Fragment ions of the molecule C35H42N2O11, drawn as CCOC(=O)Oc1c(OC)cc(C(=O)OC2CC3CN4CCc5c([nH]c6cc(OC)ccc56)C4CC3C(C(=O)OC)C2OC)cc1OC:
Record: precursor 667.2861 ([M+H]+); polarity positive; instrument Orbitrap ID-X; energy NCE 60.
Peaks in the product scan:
data = [(174.092, 100), (181.050, 55), (159.068, 20), (171.065, 10), (160.076, 10), (131.073, 10), (143.073, 9), (65.038, 6), (130.065, 6), (132.081, 5), (144.081, 5), (192.102, 4), (91.054, 4), (161.084, 4), (148.076, 3), (111.044, 3), (200.107, 3), (188.107, 3), (236.130, 3), (204.102, 3)]
